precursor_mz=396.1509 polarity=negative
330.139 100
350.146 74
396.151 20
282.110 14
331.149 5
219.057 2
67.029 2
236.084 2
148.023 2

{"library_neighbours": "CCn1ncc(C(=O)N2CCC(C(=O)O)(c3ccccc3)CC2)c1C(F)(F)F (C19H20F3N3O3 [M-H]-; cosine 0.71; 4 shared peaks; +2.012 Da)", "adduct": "[M+HCOO]-", "neutral_mass": "351.1529", "formula": "C16H22FN5OS", "fragments": "350.146 C16H21FN5OS-, 330.139 C16H20N5OS-, 282.110 C13H17FN3OS-", "groups": "tertiary amine, urea, pyrrolidine, thiophene, imidazole", "smiles": "O=C(NCCn1ccnc1)NCC1CC(F)CN1Cc1cccs1", "instrument": "Bruker timsTOF Pro 2", "collision_energy": "20 eV", "ccs": "196.8"}
